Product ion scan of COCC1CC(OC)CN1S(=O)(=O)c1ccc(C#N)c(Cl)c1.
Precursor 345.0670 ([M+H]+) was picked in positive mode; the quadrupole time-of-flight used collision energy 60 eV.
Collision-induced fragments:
# over 30%
98.060; 100.018; 110.040; 135.996; 164.001
# 5 to 30%
68.050; 80.050; 82.065; 83.073; 90.034; 91.037; 113.084
# up to 5%
83.029; 84.044; 85.065; 109.044; 124.054; 124.111; 127.998; 150.012
